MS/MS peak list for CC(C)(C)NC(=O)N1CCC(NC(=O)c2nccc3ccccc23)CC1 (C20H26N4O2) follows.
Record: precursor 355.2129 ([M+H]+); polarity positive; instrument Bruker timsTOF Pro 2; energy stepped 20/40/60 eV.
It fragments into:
84.081/24 [C5H10N+] 128.050/100 [C9H6N+]
155.061/77 [C10H7N2+] 173.072/26 [C10H9N2O+]
256.145/93 [C15H18N3O+] 282.124/59 [C16H16N3O2+]
299.151/79 [C16H19N4O2+] 355.213/45 [C20H27N4O2+]
